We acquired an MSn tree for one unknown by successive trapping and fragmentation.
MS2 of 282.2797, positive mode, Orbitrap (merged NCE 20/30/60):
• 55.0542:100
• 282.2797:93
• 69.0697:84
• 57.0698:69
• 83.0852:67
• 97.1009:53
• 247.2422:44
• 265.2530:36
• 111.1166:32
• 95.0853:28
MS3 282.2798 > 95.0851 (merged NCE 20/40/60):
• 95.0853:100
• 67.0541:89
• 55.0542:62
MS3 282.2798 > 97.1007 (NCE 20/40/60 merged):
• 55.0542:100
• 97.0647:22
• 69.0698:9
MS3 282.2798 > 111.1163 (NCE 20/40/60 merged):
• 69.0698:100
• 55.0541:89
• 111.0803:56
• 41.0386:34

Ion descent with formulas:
C18H36NO+ -(C11H25NO)-> C7H11+
C18H36NO+ -(C11H23NO)-> C7H13+
C18H36NO+ -(C10H21NO)-> C8H15+
Determine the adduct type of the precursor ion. [M+H]+. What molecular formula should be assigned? C18H35NO. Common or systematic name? Oleamide. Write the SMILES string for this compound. CCCCCCCCC=CCCCCCCCC(N)=O.
